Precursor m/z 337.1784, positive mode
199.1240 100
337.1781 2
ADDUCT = [M+H]+
CANDIDATE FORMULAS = C12H22F2N6O3 (-3.0 ppm), C18H20N6O (+3.8 ppm), C14H26ClFN4O2 (-5.1 ppm); 38 CHNOPSFCl formulas within 10 ppm
FORMULA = C18H20N6O
GROUPS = amide; benzene ring; pyrazole
SMILES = Cc1cc(C)n(-c2ccc(C(C)NC(=O)c3nccnc3N)cc2)n1
INSTRUMENT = Bruker timsTOF Pro 2
COLLISION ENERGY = 20 eV
